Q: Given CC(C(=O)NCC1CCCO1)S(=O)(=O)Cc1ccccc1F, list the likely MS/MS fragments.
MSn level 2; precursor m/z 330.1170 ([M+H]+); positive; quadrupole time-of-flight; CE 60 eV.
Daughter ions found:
- strong: 109.0453 [C7H6F+]
- medium: 83.0298
- weak: 84.0575 [C5H8O+]
CCS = 169.1
